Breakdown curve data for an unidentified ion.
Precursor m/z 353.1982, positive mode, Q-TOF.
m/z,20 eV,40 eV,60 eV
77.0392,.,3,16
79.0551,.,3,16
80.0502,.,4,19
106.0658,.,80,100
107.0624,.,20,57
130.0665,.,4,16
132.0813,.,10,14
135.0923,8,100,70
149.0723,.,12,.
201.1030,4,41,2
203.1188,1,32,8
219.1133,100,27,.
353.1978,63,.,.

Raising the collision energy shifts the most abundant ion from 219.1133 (C12H15N2O2+) to 106.0658 (C7H8N+).
Question: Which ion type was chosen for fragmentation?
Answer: [M+H]+
Question: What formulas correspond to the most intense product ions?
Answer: 219.1133 C12H15N2O2+; 203.1188 C12H15N2O+; 201.1030 C12H13N2O+; 149.0723 C8H9N2O+; 135.0923 C8H11N2+; 132.0813 C9H10N+; 130.0665 C9H8N+; 107.0624 C6H7N2+
Question: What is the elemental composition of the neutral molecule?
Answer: C20H24N4O2
Question: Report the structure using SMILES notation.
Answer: CCN1C(=O)CCC(C(=O)NCc2ncccc2C)C1c1ccncc1
